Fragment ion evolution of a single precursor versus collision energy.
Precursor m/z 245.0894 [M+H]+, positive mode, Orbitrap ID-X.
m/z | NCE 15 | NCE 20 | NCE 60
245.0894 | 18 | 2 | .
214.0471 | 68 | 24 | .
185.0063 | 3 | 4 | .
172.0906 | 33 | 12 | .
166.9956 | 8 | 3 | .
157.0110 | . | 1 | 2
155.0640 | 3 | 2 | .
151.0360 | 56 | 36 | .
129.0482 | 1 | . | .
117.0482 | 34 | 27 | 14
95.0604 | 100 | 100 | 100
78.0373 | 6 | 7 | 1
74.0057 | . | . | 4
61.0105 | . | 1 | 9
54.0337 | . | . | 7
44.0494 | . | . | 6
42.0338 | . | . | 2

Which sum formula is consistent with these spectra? C9H16N4S2. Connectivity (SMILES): N(CCSCc1nc[nH]c1C)C(S)=NC. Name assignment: Metiamide.
